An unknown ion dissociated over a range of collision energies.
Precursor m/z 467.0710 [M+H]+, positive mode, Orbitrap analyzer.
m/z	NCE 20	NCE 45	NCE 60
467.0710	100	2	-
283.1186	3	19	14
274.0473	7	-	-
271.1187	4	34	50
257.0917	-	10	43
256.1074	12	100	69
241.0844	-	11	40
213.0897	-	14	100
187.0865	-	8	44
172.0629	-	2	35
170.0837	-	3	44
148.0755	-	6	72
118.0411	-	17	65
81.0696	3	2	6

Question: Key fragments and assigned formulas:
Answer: 283.1186 C15H15N4O2+, 271.1187 C14H15N4O2+
Question: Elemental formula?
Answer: C22H19BrN4O3
Question: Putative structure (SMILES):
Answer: COc1cccc(-n2nc3c(=O)n(CC(=O)c4ccc(Br)cc4)nc(C)c3c2C)c1
